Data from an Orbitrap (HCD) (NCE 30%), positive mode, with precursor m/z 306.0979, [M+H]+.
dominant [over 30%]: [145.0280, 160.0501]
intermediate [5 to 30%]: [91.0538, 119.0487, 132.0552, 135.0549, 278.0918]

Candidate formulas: C12H16FNO7 (-1.5 ppm), C16H11N5O2 (-2.1 ppm), C9H16FN7S2 (+4.5 ppm); 21 CHNOPSFCl formulas within 5 ppm. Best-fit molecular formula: C16H11N5O2. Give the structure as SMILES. O=C(Nc1cccc(-c2nn[nH]n2)c1)c1cc2ccccc2o1.
